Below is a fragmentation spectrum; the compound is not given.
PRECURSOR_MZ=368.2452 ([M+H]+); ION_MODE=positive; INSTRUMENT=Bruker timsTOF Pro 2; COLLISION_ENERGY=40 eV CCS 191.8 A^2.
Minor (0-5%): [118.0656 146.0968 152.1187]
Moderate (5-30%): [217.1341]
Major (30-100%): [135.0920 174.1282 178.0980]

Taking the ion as [M+H]+, the neutral mass is 368.2452 - 1.0073 = 367.2379 Da.
Filtering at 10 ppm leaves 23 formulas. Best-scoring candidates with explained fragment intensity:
C18H30FN5O2 -1.2 ppm, 100%
C21H29N5O +1.9 ppm, 100%
C19H34N3O2P -2.6 ppm, 100%
C20H34ClN3O -3.0 ppm, 91%
C18H33N5OS -7.2 ppm, 100%
Candidate C21H29N5O preferred (+1.9 ppm, RDBE 10); candidates such as C18H30FN5O2 achieve the same coverage only with more heteroatom kinds.
Annotated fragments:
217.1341 C13H17N2O+, loss of C8H13N3
178.0980 C9H12N3O+, loss of C12H18N2
174.1282 C12H16N+, loss of C9H14N4O
146.0968 C10H12N+, loss of C11H18N4O
135.0920 C8H11N2+, loss of C13H19N3O
Cleaved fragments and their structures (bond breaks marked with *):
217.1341 *C(=O)NCc1ccccc1N1CCCCC1
178.0980 *C(=O)NCc1cn2c(n1)CCCC2
174.1282 *Cc1ccccc1N1CCCCC1
135.0920 *Cc1cn2c(n1)CCCC2
Note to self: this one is O=C(NCc1cn2c(n1)CCCC2)NCc1ccccc1N1CCCCC1, C21H29N5O.
Isomers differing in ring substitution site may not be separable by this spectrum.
